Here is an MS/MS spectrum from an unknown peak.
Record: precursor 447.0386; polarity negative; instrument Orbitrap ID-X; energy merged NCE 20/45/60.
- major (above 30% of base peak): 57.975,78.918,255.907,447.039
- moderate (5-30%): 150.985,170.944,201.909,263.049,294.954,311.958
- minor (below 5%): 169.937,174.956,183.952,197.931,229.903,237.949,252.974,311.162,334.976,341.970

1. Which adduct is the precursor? [M-H]-
2. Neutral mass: 448.0456
3. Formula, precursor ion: C20H20BrN2O3S-
4. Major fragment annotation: 255.907 C8H3BrNO2S-; 78.918 Br-; 57.975 CNS-
5. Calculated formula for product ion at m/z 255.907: C8H3BrNO2S-
6. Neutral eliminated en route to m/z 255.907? C12H17NO
7. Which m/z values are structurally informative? 78.918 = bromide
8. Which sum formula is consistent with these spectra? C20H21BrN2O3S
9. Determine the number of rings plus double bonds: 11
10. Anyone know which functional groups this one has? amide; benzene ring; morpholine; aryl bromide
11. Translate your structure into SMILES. O=C(NC(=S)N1CCOCC1)c1ccc(OCCc2ccccc2)c(Br)c1
